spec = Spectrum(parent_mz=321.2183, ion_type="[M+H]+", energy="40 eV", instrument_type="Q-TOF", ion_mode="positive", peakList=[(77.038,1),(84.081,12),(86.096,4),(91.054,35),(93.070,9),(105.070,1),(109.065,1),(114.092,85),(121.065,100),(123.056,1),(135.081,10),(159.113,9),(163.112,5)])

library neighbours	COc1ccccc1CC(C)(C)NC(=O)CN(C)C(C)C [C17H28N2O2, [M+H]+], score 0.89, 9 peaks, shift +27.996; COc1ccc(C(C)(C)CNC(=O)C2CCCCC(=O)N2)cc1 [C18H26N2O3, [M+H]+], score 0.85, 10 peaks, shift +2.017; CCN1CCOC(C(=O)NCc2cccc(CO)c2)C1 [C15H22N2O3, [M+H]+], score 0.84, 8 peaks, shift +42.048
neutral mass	320.2100
formula	C18H28N2O3
fragments	121.065 C8H9O+, 114.092 C6H12NO+, 91.054 C7H7+
diagnostic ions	91.054 = benzyl/tropylium
smiles	COc1ccccc1CC(C)(C)NC(=O)C1CN(CC)CCO1
